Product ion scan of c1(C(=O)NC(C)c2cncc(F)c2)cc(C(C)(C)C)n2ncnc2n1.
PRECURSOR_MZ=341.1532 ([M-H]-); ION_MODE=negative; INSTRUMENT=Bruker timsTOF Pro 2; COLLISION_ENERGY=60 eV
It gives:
mz:96.0253 int:68 "C5H3FN-" / mz:133.0651 int:41 / mz:148.0869 int:100 / mz:148.0918 int:37 / mz:150.0238 int:12 / mz:175.0969 int:8
